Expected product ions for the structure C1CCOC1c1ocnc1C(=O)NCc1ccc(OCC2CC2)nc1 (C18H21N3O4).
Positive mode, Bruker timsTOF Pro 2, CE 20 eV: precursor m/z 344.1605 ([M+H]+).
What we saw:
"183.077","100"|"290.114","99"|"344.161","33"|"162.092","27"|"108.045","13"|"166.051","10"|"237.124","7"|"195.077","4"
Collision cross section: 190.8
